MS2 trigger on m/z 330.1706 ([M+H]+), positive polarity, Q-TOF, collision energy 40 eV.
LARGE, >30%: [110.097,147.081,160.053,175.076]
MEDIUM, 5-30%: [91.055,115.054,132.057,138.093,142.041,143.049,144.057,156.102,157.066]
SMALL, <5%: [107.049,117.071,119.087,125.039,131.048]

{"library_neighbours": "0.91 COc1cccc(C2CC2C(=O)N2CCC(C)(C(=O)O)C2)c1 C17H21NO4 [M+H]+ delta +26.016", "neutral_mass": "329.1627", "formula": "C19H23NO4", "groups": "carboxylic acid; amide; methoxy; benzene ring; pyrrolidine", "smiles": "COc1ccc(C2CC2C(=O)N2CCC3(C(=O)O)CCCC23)cc1"}
